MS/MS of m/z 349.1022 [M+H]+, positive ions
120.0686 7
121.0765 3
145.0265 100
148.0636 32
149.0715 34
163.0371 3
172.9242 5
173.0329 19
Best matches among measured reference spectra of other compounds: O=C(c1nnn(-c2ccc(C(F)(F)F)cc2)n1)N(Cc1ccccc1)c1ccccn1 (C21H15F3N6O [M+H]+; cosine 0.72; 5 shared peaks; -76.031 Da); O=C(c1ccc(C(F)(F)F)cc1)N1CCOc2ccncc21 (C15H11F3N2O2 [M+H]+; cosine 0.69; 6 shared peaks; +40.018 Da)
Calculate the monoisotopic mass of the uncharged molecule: 348.0946
Top-ranked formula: C15H11F3N6O
Structural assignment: n1(-c2ccc(C(F)(F)F)cc2)nnc(C(=O)Nc2cccc(C)n2)n1
Instrument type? Orbitrap ID-X
CE: 60% (normalized)
